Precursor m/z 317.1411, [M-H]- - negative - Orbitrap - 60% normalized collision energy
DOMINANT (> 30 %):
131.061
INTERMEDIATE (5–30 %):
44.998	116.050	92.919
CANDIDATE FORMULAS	C13H23ClF4N2 (-0.7 ppm), C19H18N4O (+1.0 ppm), C12H24F2O7 (-2.0 ppm), C16H19FN4O2 (-2.6 ppm); 20 CHNOPSFCl formulas within 5 ppm
FORMULA	C19H18N4O
RDBE	13
SMILES	O=C(NCCn1ccc2ccccc21)Nc1c[nH]c2ccccc12
